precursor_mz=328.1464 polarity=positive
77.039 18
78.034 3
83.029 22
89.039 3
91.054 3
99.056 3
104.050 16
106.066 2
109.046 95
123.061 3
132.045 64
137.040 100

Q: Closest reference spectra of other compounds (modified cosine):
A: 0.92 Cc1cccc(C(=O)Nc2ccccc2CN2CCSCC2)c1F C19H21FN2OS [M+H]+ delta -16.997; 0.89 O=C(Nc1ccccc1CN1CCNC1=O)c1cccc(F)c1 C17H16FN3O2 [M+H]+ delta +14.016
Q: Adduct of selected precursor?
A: [M+H]+
Q: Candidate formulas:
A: C18H18FN3O2 (+2.5 ppm), C13H19ClFN7 (+5.1 ppm), C15H22FN3O2S (-7.8 ppm), C11H23F2N5S2 (+8.6 ppm), C11H23FN3O5P (+9.7 ppm); 44 CHNOPSFCl formulas within 10 ppm
Q: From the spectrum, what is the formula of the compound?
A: C18H18FN3O2
Q: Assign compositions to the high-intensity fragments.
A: 137.040 C8H6FO+, 109.046 C7H6F+, 77.039 C6H5+
Q: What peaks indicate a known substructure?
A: 109.046 = fluorobenzyl, 91.054 = benzyl/tropylium, 77.039 = phenyl
Q: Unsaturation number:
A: 11
Q: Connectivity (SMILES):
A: Cc1ccc(F)c(C(=O)Nc2ccccc2CN2CCNC2=O)c1
Q: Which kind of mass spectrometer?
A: Bruker timsTOF Pro 2
Q: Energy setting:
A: 60 eV
Q: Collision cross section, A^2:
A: 175.9
